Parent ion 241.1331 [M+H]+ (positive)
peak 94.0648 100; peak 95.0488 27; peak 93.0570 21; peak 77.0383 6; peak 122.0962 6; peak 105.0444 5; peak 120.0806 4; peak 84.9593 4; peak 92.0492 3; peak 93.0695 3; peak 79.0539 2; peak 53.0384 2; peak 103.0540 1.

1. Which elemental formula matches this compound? C15H16N2O
2. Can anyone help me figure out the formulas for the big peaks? 122.0962 C8H12N+, 105.0444 C6H5N2+, 94.0648 C6H8N+, 93.0570 C6H7N+, 77.0383 C6H5+
3. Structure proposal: c1cccc(NC(=O)Nc2ccc(CC)cc2)c1
4. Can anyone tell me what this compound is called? INH14
5. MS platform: Orbitrap ID-X
6. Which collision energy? NCE 60%
